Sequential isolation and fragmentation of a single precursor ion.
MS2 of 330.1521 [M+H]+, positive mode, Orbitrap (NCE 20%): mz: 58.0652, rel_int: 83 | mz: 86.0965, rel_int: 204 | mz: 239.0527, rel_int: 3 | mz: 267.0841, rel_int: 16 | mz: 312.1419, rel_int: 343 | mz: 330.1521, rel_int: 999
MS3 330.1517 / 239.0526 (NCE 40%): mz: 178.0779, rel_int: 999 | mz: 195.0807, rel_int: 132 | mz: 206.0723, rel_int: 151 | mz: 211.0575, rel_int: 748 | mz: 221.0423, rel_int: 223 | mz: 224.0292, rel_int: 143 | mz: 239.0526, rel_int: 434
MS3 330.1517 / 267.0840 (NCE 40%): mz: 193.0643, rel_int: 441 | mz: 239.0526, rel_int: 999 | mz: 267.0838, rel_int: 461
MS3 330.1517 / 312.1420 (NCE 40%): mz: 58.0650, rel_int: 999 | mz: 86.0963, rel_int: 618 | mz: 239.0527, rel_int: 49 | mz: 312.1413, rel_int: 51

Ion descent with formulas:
C19H24NO2S+, minus C4H13NO gives C15H11OS+
C19H24NO2S+, minus C2H9NO gives C17H15OS+
C19H24NO2S+, minus H2O gives C19H22NOS+
Based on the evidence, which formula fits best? C19H23NO2S. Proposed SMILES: CN(C)CCCOc1ccc2c(c1)Sc1ccccc1CC2O.
